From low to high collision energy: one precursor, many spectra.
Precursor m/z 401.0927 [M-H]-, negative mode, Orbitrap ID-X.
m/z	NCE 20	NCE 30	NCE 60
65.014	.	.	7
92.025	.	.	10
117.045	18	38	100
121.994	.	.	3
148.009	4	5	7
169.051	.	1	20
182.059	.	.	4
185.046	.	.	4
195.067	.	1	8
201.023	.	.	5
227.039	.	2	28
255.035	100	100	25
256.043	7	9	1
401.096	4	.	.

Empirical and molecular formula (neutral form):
C19H14N8OS
Structure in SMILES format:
O=c1cc(CSc2nnnn2-c2ccccc2)nc2nc(-c3ccccc3)[nH]n12
So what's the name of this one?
2-phenyl-5-{[(1-phenyl-1H-tetrazol-5-yl)sulfanyl]methyl}[1,2,4]triazolo[1,5-a]pyrimidin-7(4H)-one
